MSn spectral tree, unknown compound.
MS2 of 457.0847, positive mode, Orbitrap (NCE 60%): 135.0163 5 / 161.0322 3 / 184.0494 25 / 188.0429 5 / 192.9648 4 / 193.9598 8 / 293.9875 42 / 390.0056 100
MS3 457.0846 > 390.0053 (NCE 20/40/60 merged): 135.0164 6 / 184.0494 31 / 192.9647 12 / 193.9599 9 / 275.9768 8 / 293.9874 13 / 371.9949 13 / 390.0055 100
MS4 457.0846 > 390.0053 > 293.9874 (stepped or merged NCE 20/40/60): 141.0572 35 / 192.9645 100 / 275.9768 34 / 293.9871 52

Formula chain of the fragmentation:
C19H21BrF3N4O+ -(C2H10FN)-> C17H11BrF2N3O+
ADDUCT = [M+H]+
FORMULA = C19H20BrF3N4O
SMILES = O=C(c1cc2n(n1)C(C(F)(F)F)CC(c1ccc(Br)cc1)N2)N1CCCCC1
